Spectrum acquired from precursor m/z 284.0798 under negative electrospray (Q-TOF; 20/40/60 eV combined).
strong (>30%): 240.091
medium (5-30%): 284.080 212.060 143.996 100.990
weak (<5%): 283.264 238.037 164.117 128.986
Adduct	[M-H]-
Candidate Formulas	C12H19Cl2F2N (+2.9 ppm), C12H16ClN3O3 (-3.3 ppm), C8H12ClN9O (+6.1 ppm), C8H11F4N5O2 (+7.7 ppm); 31 CHNOPSFCl formulas within 10 ppm
Formula	C12H16ClN3O3
Precursor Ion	C12H15ClN3O3-
Neutral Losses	CO2 (carbon dioxide) to 240.091
Name	1-(5-chloro-4-ethoxypyrimidin-2-yl)piperidine-3-carboxylic acid
Smiles	CCOc1nc(N2CCCC(C(=O)O)C2)ncc1Cl
